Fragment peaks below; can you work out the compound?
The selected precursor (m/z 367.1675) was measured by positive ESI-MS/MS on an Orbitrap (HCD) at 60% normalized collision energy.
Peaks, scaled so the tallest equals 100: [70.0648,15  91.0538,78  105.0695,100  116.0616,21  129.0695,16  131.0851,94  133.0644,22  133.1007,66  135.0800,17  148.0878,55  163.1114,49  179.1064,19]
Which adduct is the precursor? [M+H]+
Which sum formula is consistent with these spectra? C18H26N2O4S
Please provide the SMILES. COc1cc(C)c(S(=O)(=O)N2CCN(C3CC3)C(=O)C2)cc1C(C)C
